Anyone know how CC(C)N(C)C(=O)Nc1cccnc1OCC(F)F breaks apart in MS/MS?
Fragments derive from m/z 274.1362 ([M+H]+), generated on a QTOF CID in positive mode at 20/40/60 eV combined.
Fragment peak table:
274.1369:100 110.0479:91 100.0760:89 175.0684:45 82.0527:21 201.0476:18 74.0966:16 232.0898:16 136.0276:11 93.0452:10 91.0293:8 119.0244:7 137.0340:6 81.0451:6 92.0368:5 181.0416:4
